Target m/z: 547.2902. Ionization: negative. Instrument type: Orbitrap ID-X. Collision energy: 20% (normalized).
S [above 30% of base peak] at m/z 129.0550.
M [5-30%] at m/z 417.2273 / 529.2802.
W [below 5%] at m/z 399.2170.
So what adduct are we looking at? [M-H]-. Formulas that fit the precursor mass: C28H47Cl2F5 (0.0 ppm), C19H46ClFN10OS2 (+0.9 ppm), C30H44O9 (-1.9 ppm), C29H42F2N4O2S (-4.0 ppm), C31H42F2O6 (+4.6 ppm); 134 CHNOPSFCl formulas within 5 ppm. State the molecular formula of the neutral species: C30H44O9. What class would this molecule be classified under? Prenol lipids. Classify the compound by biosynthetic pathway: Terpenoids; Triterpenoids. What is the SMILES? CC(CC(=O)CC(C)(O)C1CC(=O)C2(C)C3=C(C(=O)C(O)C12C)C1(C)CCC(O)C(C)(C)C1CC3O)C(=O)O. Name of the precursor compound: 20-Hydroxylganoderic acid G. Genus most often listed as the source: Ganoderma.
